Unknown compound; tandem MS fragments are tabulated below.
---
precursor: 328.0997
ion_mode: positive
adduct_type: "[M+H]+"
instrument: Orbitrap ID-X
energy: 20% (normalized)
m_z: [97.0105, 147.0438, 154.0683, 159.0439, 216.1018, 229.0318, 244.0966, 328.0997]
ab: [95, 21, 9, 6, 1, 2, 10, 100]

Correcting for [M+H]+, the parent compound comes out at 328.0997 - 1.0073 = 327.0924 Da.
Candidates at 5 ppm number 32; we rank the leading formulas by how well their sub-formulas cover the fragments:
C8H15F2N7O3S -0.3 ppm, 100%
C18H17NO3S -1.5 ppm, 100%
C15H18FNO4S -5.0 ppm, 98%
C12H18N5O2PS +1.7 ppm, 93%
C11H14FN7O2S +3.2 ppm, 93%
Tie-break: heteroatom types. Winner C18H17NO3S (-1.5 ppm, RDBE 11); runner-up C8H15F2N7O3S needs more element kinds.
Top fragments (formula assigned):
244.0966 C14H14NO3+, loss of C4H4S
154.0683 C8H12NS+, loss of C10H6O3
147.0438 C9H7O2+, loss of C9H11NOS
97.0105 C5H5S+, loss of C13H13NO3
Assign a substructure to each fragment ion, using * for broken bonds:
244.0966 *CN(CCC)C(=O)c1cc(=O)c2ccccc2o1
154.0683 *N(CCC)Cc1ccsc1
147.0438 *c1cc(=O)c2ccccc2o1
97.0105 *Cc1ccsc1
Record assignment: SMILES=CCCN(Cc1ccsc1)C(=O)c1cc(=O)c2ccccc2o1; formula=C18H17NO3S
